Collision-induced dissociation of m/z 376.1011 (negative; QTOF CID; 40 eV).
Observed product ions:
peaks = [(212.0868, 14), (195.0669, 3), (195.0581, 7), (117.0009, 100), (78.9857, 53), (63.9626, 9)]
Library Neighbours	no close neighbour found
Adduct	[M+HCOO]-
Formula	C13H21N3O3S2
Precursor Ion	C14H22N3O5S2-
Smiles	C1CS(=O)(=O)CC1NC(=O)NCCc1csc(C(C)C)n1
Name	1-(1,1-dioxo-1lambda6-thiolan-3-yl)-3-{2-[2-(propan-2-yl)-1,3-thiazol-4-yl]ethyl}urea
